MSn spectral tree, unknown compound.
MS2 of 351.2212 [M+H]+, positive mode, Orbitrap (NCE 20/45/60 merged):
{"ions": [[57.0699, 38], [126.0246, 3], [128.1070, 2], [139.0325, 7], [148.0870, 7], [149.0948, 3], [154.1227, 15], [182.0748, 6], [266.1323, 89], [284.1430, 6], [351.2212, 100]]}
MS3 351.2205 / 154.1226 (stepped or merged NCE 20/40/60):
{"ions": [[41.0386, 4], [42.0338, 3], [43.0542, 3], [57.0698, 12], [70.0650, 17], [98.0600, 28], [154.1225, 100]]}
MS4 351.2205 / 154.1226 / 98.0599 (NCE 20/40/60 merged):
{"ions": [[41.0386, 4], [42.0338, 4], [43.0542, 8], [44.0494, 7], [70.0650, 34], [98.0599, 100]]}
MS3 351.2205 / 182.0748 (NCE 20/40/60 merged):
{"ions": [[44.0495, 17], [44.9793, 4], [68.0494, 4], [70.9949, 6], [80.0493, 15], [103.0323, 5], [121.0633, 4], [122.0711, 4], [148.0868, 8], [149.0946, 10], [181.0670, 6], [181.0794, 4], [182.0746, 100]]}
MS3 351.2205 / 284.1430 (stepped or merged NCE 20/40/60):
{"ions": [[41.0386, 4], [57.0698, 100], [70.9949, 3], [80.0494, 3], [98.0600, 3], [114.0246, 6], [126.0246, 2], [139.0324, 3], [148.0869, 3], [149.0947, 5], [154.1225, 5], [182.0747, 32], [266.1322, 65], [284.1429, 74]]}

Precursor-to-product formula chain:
C18H31N4OS+, minus C9H15N3S gives C9H16NO+, minus C4H8 gives C5H8NO+
C18H31N4OS+, minus C10H19NO gives C8H12N3S+
formula: C18H30N4OS
smiles: CC(C)(C)C(=O)N1CCN(c2nc(CN3CCCCC3)cs2)CC1
name: 2,2-DIMETHYL-1-(4-{4-[(PIPERIDIN-1-YL)METHYL]-1,3-THIAZOL-2-YL}PIPERAZIN-1-YL)PROPAN-1-ONE
